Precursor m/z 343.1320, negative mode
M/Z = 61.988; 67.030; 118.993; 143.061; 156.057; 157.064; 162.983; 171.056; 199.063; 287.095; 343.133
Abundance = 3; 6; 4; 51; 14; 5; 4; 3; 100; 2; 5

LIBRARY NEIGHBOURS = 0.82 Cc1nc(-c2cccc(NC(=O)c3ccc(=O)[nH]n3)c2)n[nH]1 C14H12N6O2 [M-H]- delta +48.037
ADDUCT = [M-H]-
FORMULA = C19H16N6O
PRECURSOR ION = C19H15N6O-
SMILES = Cc1nc(-c2cccc(NC(=O)c3ccc(-n4ccnc4)cc3)c2)n[nH]1
INSTRUMENT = Orbitrap ID-X
COLLISION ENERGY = NCE 45
